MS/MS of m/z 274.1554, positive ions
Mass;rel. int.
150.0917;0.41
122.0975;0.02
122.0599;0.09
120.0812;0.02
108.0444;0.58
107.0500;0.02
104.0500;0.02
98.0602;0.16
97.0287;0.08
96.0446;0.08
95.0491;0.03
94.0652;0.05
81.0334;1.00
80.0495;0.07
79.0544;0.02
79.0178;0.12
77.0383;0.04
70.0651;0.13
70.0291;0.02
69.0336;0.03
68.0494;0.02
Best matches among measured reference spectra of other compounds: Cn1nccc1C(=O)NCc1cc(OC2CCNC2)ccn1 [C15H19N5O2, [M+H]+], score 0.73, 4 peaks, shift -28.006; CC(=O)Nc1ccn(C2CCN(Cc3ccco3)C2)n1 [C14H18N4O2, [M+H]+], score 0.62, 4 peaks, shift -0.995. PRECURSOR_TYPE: [M+H]+. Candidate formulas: C7H21ClFN7O (+0.4 ppm), C15H19N3O2 (+1.5 ppm), C13H24NO3P (-4.6 ppm); 12 CHNOPSFCl formulas within 10 ppm. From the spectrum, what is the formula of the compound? C15H19N3O2. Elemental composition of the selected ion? C15H20N3O2+. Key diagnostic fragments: 70.0651 = pyrrolinium (proline/pyrrolidine immonium). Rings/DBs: 8. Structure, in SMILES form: Cc1cc(C)n(Cc2ccc(C(=O)N3CCCC3)o2)n1. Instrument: Bruker timsTOF Pro 2. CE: 60 eV. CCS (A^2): 162.6.
